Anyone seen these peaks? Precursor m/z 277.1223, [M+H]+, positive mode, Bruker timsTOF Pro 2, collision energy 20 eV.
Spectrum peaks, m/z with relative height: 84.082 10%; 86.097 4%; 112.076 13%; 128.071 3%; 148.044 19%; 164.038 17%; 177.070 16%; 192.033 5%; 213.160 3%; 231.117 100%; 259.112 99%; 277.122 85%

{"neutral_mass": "276.1144", "precursor_ion": "C11H21N2O4S+", "fragments": "259.112 C11H19N2O3S+, 231.117 C10H19N2O2S+, 177.070 C6H13N2O2S+, 164.038 C5H10NO3S+, 148.044 C5H10NO2S+", "neutral_losses": "H2O (water) to 259.112, CH2O2 (formic acid (or H2O + CO)) to 231.117", "diagnostic_ions": "84.082 = tetrahydropyridinium (piperidine type)", "formula": "C11H20N2O4S", "rdbe": "3", "groups": "carboxylic acid; sulfonamide; piperidine", "name": "1-(piperidine-1-sulfonyl)piperidine-4-carboxylic acid", "smiles": "C1CCCN(S(=O)(=O)N2CCC(C(=O)O)CC2)C1"}
